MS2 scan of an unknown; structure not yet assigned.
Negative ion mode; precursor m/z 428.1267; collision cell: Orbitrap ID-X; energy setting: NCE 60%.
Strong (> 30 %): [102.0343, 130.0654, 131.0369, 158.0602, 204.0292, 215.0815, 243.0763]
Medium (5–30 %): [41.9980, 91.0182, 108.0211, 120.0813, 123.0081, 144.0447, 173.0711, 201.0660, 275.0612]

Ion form [M-H]-; neutral M computed as 428.1267 + 1.0073 = 429.1340.
Formula: C21H23N3O5S, -4.3 ppm, RDBE 12 (one of 102 candidates at 5 ppm).
Explaining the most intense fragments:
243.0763 C13H11N2O3-, loss of C8H11NO2S
215.0815 C12H11N2O2-, loss of C9H11NO3S
201.0660 C11H9N2O2-, loss of C10H13NO3S
173.0711 C10H9N2O-, loss of C11H13NO4S
120.0813 C8H10N-, loss of C13H12N2O5S
102.0343 C7H4N-, loss of C14H18N2O5S
41.9980 CNO-, loss of C20H22N2O4S; cyanate
Verdict: N-(4-{4-METHOXY-3-[METHYL(4-METHYLPHENYL)SULFAMOYL]PHENYL}-3-METHYL-1,2-OXAZOL-5-YL)ACETAMIDE, formula C21H23N3O5S, SMILES COc1ccc(-c2c(C)noc2NC(C)=O)cc1S(=O)(=O)N(C)c1ccc(C)cc1.
